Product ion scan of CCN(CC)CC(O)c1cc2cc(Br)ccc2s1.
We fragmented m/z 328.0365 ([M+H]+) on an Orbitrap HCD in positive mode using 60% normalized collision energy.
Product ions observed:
56.0494 13
86.0962 43
160.0341 100
187.0451 12
224.9371 14
238.9529 14
265.9639 24
280.9875 13
